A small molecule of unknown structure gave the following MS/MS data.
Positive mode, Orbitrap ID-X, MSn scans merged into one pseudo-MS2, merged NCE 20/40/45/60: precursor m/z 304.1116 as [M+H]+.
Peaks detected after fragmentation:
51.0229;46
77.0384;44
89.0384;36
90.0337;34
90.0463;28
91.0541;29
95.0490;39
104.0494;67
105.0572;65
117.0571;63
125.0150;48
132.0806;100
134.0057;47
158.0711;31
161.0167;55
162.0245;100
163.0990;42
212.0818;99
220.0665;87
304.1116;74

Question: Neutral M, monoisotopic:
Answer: 303.1041
Question: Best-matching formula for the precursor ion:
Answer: C15H18N3O2S+
Question: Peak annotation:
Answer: 212.0818 C12H10N3O+, 163.0990 C10H13NO+, 132.0806 C9H10N+, 117.0571 C8H7N+, 105.0572 C7H7N+, 104.0494 C7H6N+, 77.0384 C6H5+, 51.0229 C4H3+
Question: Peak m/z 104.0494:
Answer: C7H6N+
Question: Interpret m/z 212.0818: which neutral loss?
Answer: C3H8OS
Question: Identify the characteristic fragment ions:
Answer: 77.0384 = phenyl
Question: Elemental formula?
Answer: C15H17N3O2S
Question: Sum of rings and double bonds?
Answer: 9
Question: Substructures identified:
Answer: aniline nitrogen, thioether, benzene ring, morpholine, pyrimidine
Question: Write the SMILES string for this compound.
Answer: CSc1nccc(Oc2ccc(N3CCOCC3)cc2)n1
Question: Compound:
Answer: 4-(4-{[2-(methylsulfanyl)-4-pyrimidinyl]oxy}phenyl)morpholine
